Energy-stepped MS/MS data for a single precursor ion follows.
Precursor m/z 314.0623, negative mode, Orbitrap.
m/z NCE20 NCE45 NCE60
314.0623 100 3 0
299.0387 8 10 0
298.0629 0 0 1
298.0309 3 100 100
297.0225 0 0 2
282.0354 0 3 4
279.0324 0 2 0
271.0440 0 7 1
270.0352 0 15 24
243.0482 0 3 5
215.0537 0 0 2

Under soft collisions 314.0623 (C17H10F2NO3-) leads; under hard collisions 298.0309 (C16H6F2NO3-) leads.
{"adduct": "[M-H]-", "formula": "C17H11F2NO3", "smiles": "COc1ccc(C(=O)c2c[nH]c3cc(F)c(F)cc3c2=O)cc1"}
